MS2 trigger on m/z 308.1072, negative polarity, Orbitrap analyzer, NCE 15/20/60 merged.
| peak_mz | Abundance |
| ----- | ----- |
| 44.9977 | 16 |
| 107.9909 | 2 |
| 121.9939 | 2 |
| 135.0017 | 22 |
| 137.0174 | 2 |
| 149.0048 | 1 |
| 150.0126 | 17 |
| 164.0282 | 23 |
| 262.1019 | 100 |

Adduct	[M+HCOO]-
Neutral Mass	263.1092
Formula	C13H17N3OS
Precursor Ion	C14H18N3O3S-
Neutral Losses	CH2O2 (formic acid from the adduct) to 262.1019
Groups	alcohol, thiophene, pyrimidine
Smiles	OC1(CNc2ncnc3sccc23)CCCCC1
